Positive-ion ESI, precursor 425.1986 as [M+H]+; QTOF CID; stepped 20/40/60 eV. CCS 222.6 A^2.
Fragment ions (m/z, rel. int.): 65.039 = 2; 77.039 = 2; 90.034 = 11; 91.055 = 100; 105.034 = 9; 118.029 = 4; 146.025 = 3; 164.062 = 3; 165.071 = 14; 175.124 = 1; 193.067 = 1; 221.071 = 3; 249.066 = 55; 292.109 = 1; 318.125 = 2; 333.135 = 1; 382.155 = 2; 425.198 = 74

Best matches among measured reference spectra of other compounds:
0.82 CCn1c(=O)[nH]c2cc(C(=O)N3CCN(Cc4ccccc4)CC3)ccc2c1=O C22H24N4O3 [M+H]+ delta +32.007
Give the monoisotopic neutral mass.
424.1899
Which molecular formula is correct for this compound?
C26H24N4O2
Elemental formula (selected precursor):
C26H25N4O2+
Major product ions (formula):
249.066 C15H9N2O2+; 118.029 C7H4NO+; 105.034 C7H5O+; 91.055 C7H7+; 90.034 C6H4N+
Structurally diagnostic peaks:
105.034 = benzoyl, 91.055 = benzyl/tropylium
SMILES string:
O=C(c1ccc(-c2nnc(-c3ccccc3)o2)cc1)N1CCN(Cc2ccccc2)CC1
